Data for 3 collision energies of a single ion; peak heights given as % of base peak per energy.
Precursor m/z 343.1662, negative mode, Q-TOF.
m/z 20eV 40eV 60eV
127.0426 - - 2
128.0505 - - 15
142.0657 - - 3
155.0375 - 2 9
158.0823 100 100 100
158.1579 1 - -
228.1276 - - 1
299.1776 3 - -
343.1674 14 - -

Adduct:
[M-H]-
Main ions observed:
158.0823 C7H12NO3-, 128.0505 C9H6N-
Which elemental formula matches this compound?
C19H24N2O4
Best-matching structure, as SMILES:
CCn1cc(CC(=O)N(CC(=O)O)C2CCOCC2)c2ccccc21
